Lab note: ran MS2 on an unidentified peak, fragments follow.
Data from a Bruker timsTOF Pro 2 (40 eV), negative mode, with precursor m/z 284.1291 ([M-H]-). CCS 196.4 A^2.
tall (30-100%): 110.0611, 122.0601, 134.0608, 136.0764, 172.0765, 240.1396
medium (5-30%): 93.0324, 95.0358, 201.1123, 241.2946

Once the [M-H]- adduct is accounted for, M = 284.1291 + 1.0073 = 285.1364 Da.
Candidates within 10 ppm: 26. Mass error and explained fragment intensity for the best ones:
C17H19NO3 -0.4 ppm, 87%
C7H17F2N7O3 +1.0 ppm, 84%
C11H20N5O2P +3.2 ppm, 82%
C7H20FN7O2S -6.8 ppm, 84%
C13H15N7O +9.0 ppm, 82%
Formula C17H19NO3 matches the most product ion signal (-0.4 ppm, 9 rings plus double bonds).
What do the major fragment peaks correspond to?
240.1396 C16H18NO-, loss of carbon dioxide (CO2)
172.0765 C11H10NO-, loss of C6H8O2
136.0764 C8H10NO-, loss of C9H8O2
134.0608 C8H8NO-, loss of C9H10O2
122.0601 C7H8NO-, loss of C10H10O2
110.0611 C6H8NO-, loss of C11H10O2
95.0358 C5H5NO-, loss of C12H13O2
93.0324 C6H5O-, loss of C11H13NO2
Formula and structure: C17H19NO3; OC(=O)c1ccc(C(C)N2CCC(c3ccccc3)C2)o1
